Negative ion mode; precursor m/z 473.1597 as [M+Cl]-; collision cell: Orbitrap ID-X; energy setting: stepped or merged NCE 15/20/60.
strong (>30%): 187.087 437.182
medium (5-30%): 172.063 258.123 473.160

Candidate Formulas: C23H26N4O5 (0.0 ppm), C21H34ClF2O3P (+0.2 ppm), C13H24F2N10O5 (+0.9 ppm); 85 CHNOPSFCl formulas within 5 ppm
Formula: C23H26N4O5
Fragments: 437.182 C23H25N4O5-
Rdbe: 13
Smiles: n1c(CCC(=O)NCC)c(=O)n(CC(=O)Nc2cc(OC)cc(OC)c2)c2ccccc12
Name: 3-(4-{[(3,5-DIMETHOXYPHENYL)CARBAMOYL]METHYL}-3-OXO-3,4-DIHYDROQUINOXALIN-2-YL)-N-ETHYLPROPANAMIDE
